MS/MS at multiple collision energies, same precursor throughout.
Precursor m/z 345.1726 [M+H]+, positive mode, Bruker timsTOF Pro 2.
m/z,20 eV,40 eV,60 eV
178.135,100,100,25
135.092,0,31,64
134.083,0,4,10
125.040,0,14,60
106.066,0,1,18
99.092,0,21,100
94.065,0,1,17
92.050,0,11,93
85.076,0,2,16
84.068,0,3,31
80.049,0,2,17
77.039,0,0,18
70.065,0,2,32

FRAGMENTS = 135.092 C8H11N2+, 134.083 C8H10N2+, 125.040 C7H6FO+, 99.092 C5H11N2+, 94.065 C6H8N+, 92.050 C6H6N+, 85.076 C4H9N2+, 84.068 C4H8N2+
FORMULA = C18H21FN4O2
SMILES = O=C(NCc1ccc(O)c(F)c1)N1CCN(Cc2ccccn2)CC1
